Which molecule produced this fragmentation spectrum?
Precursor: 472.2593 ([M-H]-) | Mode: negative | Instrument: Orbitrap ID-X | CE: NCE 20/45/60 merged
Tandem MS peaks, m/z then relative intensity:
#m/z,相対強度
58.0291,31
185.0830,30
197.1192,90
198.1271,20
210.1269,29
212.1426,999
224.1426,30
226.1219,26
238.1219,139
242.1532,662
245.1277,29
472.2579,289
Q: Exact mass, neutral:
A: 473.2678
Q: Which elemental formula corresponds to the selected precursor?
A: C29H34N3O3-
Q: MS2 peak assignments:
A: 242.1532 C16H20NO-; 238.1219 C16H16NO-; 212.1426 C15H18N-
Q: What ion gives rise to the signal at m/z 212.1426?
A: C15H18N-
Q: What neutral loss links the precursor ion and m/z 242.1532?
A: C13H14N2O2
Q: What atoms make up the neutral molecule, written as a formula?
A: C29H35N3O3
Q: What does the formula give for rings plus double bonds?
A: 14
Q: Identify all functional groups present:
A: amide; lactam; benzene ring; indole
Q: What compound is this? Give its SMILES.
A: CCc1cccc2c3c([nH]c12)C(CC)(CC(=O)NCC1CC(=O)N(Cc2ccccc2)C1)OCC3
